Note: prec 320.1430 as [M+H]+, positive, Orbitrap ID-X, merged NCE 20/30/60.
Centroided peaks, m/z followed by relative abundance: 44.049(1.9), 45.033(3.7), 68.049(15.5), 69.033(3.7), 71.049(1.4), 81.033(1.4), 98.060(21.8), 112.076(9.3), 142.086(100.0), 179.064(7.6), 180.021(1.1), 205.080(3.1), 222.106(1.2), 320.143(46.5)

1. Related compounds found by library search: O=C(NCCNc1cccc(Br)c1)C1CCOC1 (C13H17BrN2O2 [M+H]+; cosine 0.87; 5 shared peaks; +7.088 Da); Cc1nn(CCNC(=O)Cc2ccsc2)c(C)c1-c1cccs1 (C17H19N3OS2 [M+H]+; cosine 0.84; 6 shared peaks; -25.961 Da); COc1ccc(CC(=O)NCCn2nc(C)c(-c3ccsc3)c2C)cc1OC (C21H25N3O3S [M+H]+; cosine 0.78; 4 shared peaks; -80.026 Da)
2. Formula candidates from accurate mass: C8H23ClFN7OS (0.0 ppm), C16H21N3O2S (+0.9 ppm), C13H19F6NO (-4.3 ppm); 23 CHNOPSFCl formulas within 5 ppm
3. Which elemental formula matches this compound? C16H21N3O2S
4. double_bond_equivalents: 8
5. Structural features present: amide, thiophene, pyrazole
6. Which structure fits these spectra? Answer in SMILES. Cc1nn(CCNC(=O)C2CCOC2)c(C)c1-c1cccs1
